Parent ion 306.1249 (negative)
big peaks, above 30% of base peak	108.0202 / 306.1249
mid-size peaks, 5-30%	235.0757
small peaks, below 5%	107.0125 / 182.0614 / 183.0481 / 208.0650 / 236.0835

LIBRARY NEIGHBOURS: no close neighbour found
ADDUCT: [M-H]-
CANDIDATE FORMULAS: C18H17N3O2 (+0.3 ppm), C11H22F4NO2P (-0.8 ppm), C15H21ClF3N (+2.3 ppm), C13H18ClN7 (+3.1 ppm), C7H20ClF2N7O2 (-4.3 ppm); 16 CHNOPSFCl formulas within 5 ppm
FORMULA: C18H17N3O2
FRAGMENTS: 108.0202 C4H2N3O-
GROUPS: amide, benzene ring, pyrazole
SMILES: O=C(Nc1cnn(C2CCOC2)c1)c1cccc2ccccc12
INSTRUMENT: Orbitrap ID-X
COLLISION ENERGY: NCE 20/45/60 merged
